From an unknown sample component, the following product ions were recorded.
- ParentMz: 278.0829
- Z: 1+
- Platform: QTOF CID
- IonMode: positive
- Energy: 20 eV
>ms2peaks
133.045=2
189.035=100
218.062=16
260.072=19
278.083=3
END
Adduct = [M+H]+
Neutral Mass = 277.0750
Fragments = 260.072 C14H11FNO3+; 218.062 C12H9FNO2+; 189.035 C11H6FO2+
Formula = C14H12FNO4
Smiles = O=C(O)CCNC(=O)c1ccc(-c2ccc(F)cc2)o1
